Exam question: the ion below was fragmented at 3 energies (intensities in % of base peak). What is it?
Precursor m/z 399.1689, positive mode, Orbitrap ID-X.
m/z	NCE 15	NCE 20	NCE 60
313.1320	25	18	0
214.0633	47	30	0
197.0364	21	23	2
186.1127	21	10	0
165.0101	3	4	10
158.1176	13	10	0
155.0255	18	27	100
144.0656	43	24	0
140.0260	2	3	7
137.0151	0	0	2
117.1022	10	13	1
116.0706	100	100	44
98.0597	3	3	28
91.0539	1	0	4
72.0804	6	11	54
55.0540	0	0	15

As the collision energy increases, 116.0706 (C5H10NO2+) gives way to 155.0255 (C8H8ClO+) as the dominant ion.
{"adduct": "[M+H]+", "formula": "C19H27ClN2O5", "smiles": "COC(=O)CC(NC(=O)C(NC(=O)OC(C)C)C(C)C)c1ccc(Cl)cc1", "name": "(S,S)-Valifenalate"}
